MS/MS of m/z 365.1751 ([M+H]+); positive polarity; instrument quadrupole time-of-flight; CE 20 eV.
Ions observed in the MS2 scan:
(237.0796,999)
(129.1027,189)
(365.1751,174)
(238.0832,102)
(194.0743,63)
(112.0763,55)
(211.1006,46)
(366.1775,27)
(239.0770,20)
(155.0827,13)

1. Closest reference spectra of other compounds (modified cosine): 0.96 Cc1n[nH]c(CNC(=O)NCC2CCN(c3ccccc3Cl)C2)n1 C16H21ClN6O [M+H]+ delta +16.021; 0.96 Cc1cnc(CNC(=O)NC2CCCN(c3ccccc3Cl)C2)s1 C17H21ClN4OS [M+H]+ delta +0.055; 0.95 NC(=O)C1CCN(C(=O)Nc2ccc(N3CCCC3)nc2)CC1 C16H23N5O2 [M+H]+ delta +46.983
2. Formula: C18H25ClN4O2
3. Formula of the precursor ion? C18H26ClN4O2+
4. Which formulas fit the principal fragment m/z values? 237.0796 C12H14ClN2O+; 194.0743 C11H13ClN+; 129.1027 C6H13N2O+
5. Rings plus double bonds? 8
6. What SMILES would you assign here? O=C(NCCNC(=O)C1CC1)NC1CCCN(c2ccccc2Cl)C1
